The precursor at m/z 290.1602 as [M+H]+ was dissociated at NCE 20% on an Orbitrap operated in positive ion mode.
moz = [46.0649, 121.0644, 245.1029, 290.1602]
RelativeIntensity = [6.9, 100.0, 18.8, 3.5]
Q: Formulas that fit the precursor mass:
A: C9H20ClN9 (-0.3 ppm), C11H23ClF3N3 (-1.2 ppm), C14H19N5O2 (-3.3 ppm); 6 CHNOPSFCl formulas within 5 ppm
Q: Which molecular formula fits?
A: C14H19N5O2
Q: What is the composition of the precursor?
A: C14H20N5O2+
Q: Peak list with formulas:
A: 245.1029 C12H13N4O2+; 121.0644 C8H9O+; 46.0649 C2H8N+
Q: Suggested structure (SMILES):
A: COc1ccccc1Cn1cc(CNC(=O)N(C)C)nn1
